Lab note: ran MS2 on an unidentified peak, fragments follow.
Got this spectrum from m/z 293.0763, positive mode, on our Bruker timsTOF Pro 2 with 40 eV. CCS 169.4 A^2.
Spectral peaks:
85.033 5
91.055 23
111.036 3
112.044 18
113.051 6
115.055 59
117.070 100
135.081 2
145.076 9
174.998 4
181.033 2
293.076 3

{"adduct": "[M+H]+", "neutral_mass": "292.0682", "precursor_ion": "C14H14FN2O2S+", "diagnostic_ions": "91.055 = benzyl/tropylium", "formula": "C14H13FN2O2S", "rdbe": "9", "groups": "sulfonamide; benzene ring; pyridine; aryl fluoride", "smiles": "O=S(=O)(Nc1ccncc1F)c1ccc2c(c1)CCC2"}
